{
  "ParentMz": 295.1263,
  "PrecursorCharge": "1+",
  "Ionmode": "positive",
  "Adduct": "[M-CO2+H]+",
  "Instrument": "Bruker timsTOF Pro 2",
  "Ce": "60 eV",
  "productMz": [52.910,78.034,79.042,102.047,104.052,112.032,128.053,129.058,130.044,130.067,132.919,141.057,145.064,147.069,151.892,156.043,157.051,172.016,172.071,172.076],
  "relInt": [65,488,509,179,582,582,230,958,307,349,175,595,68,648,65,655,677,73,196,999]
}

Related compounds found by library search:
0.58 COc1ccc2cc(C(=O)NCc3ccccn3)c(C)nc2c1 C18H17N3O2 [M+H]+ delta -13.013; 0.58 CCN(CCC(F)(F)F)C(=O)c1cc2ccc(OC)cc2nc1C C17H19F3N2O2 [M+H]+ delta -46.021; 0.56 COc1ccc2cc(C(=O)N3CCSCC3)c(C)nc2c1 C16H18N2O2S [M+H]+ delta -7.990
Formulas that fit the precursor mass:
C11H20ClFN6OS (-1.0 ppm), C8H18ClF3N6O3 (+2.2 ppm), C16H16F2N2O4 (+3.1 ppm), C8H21ClF2N6O2S (-4.4 ppm), C9H21F3N4O2S2 (+9.0 ppm); 80 CHNOPSFCl formulas within 10 ppm
State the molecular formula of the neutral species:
C16H16F2N2O4
Fragment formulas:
172.076 C11H10NO+; 157.051 C10H7NO+; 156.043 C10H6NO+; 141.057 C10H7N+; 104.052 C4H7FNO+
Functional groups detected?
carboxylic acid, amide, methoxy, benzene ring, pyridine
Translate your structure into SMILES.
Cc1nc2cc(OC)ccc2cc1C(=O)NC(CC(F)F)C(=O)O
Annotated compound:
4,4-difluoro-2-[(7-methoxy-2-methylquinolin-3-yl)formamido]butanoic acid
